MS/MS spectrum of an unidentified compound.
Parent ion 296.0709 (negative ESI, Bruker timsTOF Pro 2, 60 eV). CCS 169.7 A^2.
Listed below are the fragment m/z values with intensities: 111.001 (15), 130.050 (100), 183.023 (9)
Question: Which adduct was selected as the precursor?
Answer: [M-H]-
Question: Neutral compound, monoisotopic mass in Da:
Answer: 297.0768
Question: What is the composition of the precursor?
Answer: C14H15ClNO4-
Question: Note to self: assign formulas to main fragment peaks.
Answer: 130.050 C5H8NO3-; 111.001 C6H4Cl-
Question: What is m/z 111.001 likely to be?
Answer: C6H4Cl-
Question: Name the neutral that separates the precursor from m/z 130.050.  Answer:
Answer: C9H7ClO
Question: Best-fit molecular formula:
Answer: C14H16ClNO4
Question: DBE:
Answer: 7
Question: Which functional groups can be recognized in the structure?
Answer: carboxylic acid; amide; benzene ring; morpholine; aryl chloride
Question: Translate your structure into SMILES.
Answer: O=C(O)C1COCCN1C(=O)CCc1ccc(Cl)cc1
